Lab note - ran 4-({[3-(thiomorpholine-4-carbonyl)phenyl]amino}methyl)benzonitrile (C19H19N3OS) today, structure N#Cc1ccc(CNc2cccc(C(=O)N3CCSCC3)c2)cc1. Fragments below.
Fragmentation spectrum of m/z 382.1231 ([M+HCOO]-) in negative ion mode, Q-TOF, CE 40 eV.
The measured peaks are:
strong (>30%): 102.0350
medium (5-30%): 173.0727 276.1150 336.1167
weak (<5%): 104.0515 336.1038
